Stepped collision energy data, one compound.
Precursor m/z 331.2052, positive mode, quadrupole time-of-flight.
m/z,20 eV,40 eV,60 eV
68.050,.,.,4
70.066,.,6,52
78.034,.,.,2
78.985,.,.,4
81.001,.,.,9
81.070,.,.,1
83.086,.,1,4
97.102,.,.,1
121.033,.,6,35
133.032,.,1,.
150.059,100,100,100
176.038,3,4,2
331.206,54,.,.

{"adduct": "[M+H]+", "fragments": "150.059 C5H12NO2S+; 121.033 C4H9O2S+; 70.066 C4H8N+", "formula": "C16H30N2O3S", "smiles": "CC(C)C1CCC(CNC(=O)N2CCC(S(C)(=O)=O)C2)CC1"}
